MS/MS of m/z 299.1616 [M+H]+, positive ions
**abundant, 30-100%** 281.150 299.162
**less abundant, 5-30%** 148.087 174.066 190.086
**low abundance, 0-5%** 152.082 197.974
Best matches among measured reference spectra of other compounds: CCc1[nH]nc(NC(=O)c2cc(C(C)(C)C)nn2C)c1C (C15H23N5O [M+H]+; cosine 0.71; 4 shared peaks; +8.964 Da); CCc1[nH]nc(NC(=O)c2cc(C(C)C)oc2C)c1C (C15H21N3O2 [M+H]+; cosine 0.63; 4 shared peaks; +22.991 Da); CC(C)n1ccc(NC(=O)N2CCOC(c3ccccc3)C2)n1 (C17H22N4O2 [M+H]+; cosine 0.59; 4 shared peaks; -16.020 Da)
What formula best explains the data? C15H18N6O
Q: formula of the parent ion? C15H19N6O+
Connectivity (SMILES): Cc1nn(C)c2ncc(C(=O)Nc3cc(C(C)C)[nH]n3)cc12
Instrument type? Orbitrap ID-X
Collision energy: NCE 20
